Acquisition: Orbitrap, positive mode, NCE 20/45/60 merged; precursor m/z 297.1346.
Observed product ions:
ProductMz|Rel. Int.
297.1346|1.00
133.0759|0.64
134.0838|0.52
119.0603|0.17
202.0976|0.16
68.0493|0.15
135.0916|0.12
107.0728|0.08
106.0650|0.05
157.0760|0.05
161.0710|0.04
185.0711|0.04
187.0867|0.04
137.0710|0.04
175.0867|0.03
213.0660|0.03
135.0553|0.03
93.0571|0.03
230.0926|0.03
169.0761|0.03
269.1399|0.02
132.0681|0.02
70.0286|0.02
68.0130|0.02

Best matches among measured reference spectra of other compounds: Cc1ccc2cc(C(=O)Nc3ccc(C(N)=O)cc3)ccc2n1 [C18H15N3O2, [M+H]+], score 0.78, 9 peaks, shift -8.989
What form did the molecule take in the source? [M+H]+
What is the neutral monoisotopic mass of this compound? 296.1273
Possible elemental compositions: C16H16N4O2 (0.0 ppm), C8H18ClFN8O (-1.0 ppm), C16H24OS2 (+1.6 ppm), C8H20N6O4S (+2.2 ppm), C13H25FO2S2 (-2.3 ppm); 15 CHNOPSFCl formulas within 5 ppm
What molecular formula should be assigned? C16H16N4O2
Determine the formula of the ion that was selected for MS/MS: C16H17N4O2+
double_bond_equivalents: 11
Substructures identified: amide; pyridine; pyrimidine
Which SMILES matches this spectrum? O=C(c1cc(=O)[nH]c(C2CC2)n1)N1CCCc2ncccc21
